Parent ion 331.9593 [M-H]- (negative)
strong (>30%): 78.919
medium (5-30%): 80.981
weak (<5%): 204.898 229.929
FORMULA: C11H12BrNO4S
FRAGMENTS: 229.929 C7H5BrNOS-; 80.981 C4HS-; 78.919 Br-
DIAGNOSTIC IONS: 78.919 = bromide
RDBE: 6
SMILES: O=C(O)CC1COCCN1C(=O)c1csc(Br)c1
NAME: 2-[4-(5-bromothiophene-3-carbonyl)morpholin-3-yl]acetic acid
INSTRUMENT: Bruker timsTOF Pro 2
COLLISION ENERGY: 40 eV
CCS: 166.3
